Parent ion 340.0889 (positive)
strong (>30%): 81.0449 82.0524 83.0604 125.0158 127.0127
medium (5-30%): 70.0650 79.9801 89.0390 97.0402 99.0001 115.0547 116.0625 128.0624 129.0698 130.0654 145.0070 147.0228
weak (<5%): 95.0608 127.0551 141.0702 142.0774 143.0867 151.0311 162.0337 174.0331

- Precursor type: [M+H]+
- Which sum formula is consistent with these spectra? C15H18ClN3O2S
- Assign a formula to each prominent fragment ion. 125.0158 C7H6Cl+; 115.0547 C9H7+; 83.0604 C4H7N2+; 82.0524 C4H6N2+; 81.0449 C4H5N2+
- Fingerprint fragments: 125.0158 = chlorobenzyl; 70.0650 = pyrrolinium (proline/pyrrolidine immonium)
- Total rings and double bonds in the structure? 8
- Structure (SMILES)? Cn1nccc1S(=O)(=O)N1CCCC1Cc1ccccc1Cl
- Instrument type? Bruker timsTOF Pro 2
- CE: 60 eV
- Collision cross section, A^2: 168.1
